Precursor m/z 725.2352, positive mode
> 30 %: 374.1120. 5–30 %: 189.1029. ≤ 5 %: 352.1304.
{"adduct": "[2M+Na]+", "formula": "C19H17N3O4", "rdbe": "13", "smiles": "CN(C(=O)c1cc(-c2ccco2)on1)C1CCN(c2ccccc2)C1=O", "instrument": "Bruker timsTOF Pro 2", "collision_energy": "20/40/60 eV combined", "ccs": "261.6"}
